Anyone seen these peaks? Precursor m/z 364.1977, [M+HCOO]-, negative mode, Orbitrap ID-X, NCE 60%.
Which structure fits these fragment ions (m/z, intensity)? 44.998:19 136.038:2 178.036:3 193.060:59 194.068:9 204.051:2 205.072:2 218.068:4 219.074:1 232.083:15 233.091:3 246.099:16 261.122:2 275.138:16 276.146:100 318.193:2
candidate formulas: C16H33NOS2 (-2.7 ppm), C14H24F3N5 (+3.5 ppm), C16H25N5O2 (-4.2 ppm), C16H30FNO2S (+4.3 ppm); 7 CHNOPSFCl formulas within 5 ppm
formula: C16H25N5O2
fragments: 276.146 C13H18N5O2-, 246.099 C11H12N5O2-, 193.060 C7H7N5O2-
smiles: CC(C)n1c(NC2CCCCC2)nc2c1c(=O)n(C)c(=O)n2C
